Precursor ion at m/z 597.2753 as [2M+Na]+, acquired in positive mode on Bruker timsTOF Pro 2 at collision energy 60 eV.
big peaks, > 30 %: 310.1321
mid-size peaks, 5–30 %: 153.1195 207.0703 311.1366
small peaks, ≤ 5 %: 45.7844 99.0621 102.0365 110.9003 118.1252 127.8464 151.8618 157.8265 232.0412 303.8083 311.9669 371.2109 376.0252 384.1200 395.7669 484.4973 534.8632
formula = C16H18FN3O
precursor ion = C32H36F2N6NaO2+
fragments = 310.1321 C16H18FN3NaO+
groups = amide, benzene ring, piperidine, pyrazole, aryl fluoride
smiles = C(=O)(Cc1cccc(F)c1)N1CCCC(c2ccn[nH]2)C1
